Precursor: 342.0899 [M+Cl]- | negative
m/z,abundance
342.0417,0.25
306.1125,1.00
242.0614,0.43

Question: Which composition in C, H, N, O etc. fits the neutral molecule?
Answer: C19H17NO3
Question: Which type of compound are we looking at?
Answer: Phenanthrenes and derivatives / Phenanthraquinones
Question: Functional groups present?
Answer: amide; ketone; benzene ring
Question: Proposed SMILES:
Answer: CC(C)(C)C(=O)Nc1ccc2c(c1)C(=O)C(=O)c1ccccc1-2
Question: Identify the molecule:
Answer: Propanamide, N-(9,10-dihydro-9,10-dioxo-2-phenanthrenyl)-2,2-dimethyl-
Question: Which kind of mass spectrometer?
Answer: Orbitrap ID-X
Question: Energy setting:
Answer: stepped or merged NCE 15/20/60
